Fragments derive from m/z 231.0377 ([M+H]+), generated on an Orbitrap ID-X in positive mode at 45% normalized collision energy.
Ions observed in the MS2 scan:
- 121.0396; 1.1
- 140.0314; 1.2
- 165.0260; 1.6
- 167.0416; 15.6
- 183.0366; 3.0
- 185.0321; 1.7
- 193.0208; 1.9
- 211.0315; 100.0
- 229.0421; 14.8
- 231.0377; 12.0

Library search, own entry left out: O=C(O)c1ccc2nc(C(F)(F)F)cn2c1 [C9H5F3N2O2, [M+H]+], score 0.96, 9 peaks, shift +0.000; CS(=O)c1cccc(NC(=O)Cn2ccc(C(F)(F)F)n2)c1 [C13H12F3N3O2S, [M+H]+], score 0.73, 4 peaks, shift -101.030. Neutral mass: 230.0303. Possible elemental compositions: C9H5F3N2O2 (+0.5 ppm), C8H16Cl2OS (+2.3 ppm), C11H9ClF2O (-2.5 ppm), C7H10N4OS2 (+3.6 ppm), C6H15ClN2OS2 (-4.4 ppm); 12 CHNOPSFCl formulas within 5 ppm. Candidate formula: C9H5F3N2O2. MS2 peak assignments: 211.0315 C9H5F2N2O2+, 183.0366 C8H5F2N2O+, 167.0416 C8H5F2N2+. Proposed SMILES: O=C(O)c1ccn2cc(C(F)(F)F)nc2c1.
